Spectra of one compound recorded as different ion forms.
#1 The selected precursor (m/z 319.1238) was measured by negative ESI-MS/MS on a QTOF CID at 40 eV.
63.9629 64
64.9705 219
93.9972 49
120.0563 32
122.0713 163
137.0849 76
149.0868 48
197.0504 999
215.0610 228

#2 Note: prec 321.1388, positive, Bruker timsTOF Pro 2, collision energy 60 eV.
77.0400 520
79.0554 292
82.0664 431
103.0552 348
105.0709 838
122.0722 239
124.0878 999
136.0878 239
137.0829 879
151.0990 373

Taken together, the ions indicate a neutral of 320.1311 from 319.1238 as [M-H]-, 320.1315 from 321.1388 as [M+H]+.
Deduce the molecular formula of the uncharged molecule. C15H20N4O2S
Which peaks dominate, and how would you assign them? from the [M-H]- precursor, 215.0610 C7H11N4O2S-; 197.0504 C7H9N4OS-; 137.0849 C6H9N4-; 122.0713 C6H8N3-; 64.9705 HO2S-
Structure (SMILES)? Cn1c(CNS(=O)(=O)CCc2ccccc2)nnc1C1CC1
